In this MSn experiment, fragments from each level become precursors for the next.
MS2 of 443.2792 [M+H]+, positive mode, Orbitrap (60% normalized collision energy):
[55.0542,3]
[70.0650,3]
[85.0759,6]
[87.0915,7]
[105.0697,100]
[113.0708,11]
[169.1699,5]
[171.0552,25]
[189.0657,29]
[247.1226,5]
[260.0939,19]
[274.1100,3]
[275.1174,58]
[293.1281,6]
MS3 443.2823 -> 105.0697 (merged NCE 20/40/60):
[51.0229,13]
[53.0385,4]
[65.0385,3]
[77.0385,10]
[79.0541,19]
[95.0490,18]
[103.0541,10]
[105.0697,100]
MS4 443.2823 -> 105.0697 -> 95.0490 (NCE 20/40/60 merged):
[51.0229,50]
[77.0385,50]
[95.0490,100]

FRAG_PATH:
C28H35N4O+ -(C20H26N4O)-> C8H9+
1. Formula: C28H34N4O
2. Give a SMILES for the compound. Cc1ccc(Cn2cc(-c3ccncc3)cc2C(=O)N2CCN(C3CCCCC3)CC2)cc1
3. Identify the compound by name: 1-CYCLOHEXYL-4-{1-[(4-METHYLPHENYL)METHYL]-4-(PYRIDIN-4-YL)-1H-PYRROLE-2-CARBONYL}PIPERAZINE
